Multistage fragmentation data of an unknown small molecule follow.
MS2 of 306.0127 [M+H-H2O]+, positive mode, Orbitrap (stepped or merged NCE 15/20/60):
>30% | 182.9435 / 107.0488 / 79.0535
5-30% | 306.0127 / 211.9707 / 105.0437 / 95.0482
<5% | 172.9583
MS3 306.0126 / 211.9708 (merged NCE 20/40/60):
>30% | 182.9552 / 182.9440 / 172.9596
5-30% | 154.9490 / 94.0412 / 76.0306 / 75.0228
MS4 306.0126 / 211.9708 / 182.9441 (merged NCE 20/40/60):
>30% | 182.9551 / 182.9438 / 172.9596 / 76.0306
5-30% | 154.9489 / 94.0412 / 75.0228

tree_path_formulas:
C14H13BrNO2+, minus C6H6O gives C8H7BrNO+, minus CH3N gives C7H4BrO+
Molecular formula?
C14H14BrNO3
Candidate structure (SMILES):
c1(C(=O)NCCC(O)c2ccoc2)cccc(Br)c1
